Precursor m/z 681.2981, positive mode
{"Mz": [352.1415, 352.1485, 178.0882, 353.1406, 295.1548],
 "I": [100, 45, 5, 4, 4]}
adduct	[2M+Na]+
formula	C18H20FN3O2
instrument	Bruker timsTOF Pro 2
collision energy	60 eV
ccs	257.9
